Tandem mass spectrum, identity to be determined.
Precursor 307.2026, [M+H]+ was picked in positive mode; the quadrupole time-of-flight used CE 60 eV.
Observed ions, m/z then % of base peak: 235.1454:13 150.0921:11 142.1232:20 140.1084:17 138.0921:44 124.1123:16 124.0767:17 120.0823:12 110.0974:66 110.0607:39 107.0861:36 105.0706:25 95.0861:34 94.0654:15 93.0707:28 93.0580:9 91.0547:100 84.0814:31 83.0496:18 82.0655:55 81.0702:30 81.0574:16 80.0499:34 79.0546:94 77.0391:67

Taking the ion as [M+H]+, the neutral mass is 307.2026 - 1.0073 = 306.1953 Da.
Tolerance 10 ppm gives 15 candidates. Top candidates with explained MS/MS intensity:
C10H26N8OS +1.0 ppm, 75%
C17H26N2O3 +3.2 ppm, 100%
C15H23FN6 -4.9 ppm, 94%
C11H27N6O2P +6.6 ppm, 75%
C10H23FN8O2 +8.2 ppm, 76%
A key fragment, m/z 140.1084, matches C8H14NO+ derived from C17H26N2O3 and has no counterpart in C15H23FN6.
Record: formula C17H26N2O3; mass accuracy +3.2 ppm; RDBE 6; chosen by fragment support.
Proposed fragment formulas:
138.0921 C8H12NO+, loss of C9H15NO2
110.0974 C7H12N+, loss of C10H15NO3
110.0607 C6H8NO+, loss of C11H19NO2
107.0861 C8H11+, loss of C9H16N2O3
91.0547 C7H7+, loss of C10H20N2O3
82.0655 C5H8N+, loss of C12H19NO3
80.0499 C5H6N+, loss of C12H21NO3
79.0546 C6H7+, loss of C11H20N2O3
77.0391 C6H5+, loss of C11H22N2O3
Matched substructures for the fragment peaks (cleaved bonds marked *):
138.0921 *Cc1c(CC)noc1CC
Annotation: CCc1noc(CC)c1CC(=O)N1CC2CCCC(C1)C2O, C17H26N2O3
